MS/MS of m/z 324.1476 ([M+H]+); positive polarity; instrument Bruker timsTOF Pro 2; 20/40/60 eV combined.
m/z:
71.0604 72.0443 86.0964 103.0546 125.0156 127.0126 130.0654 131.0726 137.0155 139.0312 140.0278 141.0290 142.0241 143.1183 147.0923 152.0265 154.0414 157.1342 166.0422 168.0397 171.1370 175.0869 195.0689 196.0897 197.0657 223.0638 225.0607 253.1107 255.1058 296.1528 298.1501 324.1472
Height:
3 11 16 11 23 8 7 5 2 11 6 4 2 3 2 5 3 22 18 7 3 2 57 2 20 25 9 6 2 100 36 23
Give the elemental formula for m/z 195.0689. C10H12ClN2+
Give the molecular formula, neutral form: C16H22ClN3O2
Degree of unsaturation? 7
Propose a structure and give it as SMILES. CC(C)CNC(=O)CN1CCNC(=O)C1c1ccccc1Cl
